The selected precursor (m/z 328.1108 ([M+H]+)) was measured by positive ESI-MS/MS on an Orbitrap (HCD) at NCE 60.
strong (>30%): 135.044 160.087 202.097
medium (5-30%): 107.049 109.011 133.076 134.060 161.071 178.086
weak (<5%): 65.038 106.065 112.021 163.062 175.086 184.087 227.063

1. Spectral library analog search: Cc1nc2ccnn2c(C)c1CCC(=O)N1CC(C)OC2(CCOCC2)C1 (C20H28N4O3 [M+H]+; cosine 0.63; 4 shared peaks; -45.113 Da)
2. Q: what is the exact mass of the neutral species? 327.1041
3. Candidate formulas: C9H21N5O4S2 (+0.1 ppm), C17H17N3O2S (-1.9 ppm), C9H19ClFN7OS (-2.8 ppm); 31 CHNOPSFCl formulas within 5 ppm
4. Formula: C17H17N3O2S
5. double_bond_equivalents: 11
6. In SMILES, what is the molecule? CC(=O)Nc1ccc(C2=NN(C(C)=O)C(c3cccs3)C2)cc1
